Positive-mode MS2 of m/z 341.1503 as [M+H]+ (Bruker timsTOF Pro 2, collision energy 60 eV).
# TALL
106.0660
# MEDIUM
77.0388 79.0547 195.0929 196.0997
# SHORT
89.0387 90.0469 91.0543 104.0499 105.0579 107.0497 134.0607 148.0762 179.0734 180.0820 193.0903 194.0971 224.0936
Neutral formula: C19H20N2O4
functional_groups: ester; amide; methoxy; benzene ring
Identify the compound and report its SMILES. COC(=O)c1ccc(C)c(NC(=O)Cc2ccc(NC(C)=O)cc2)c1
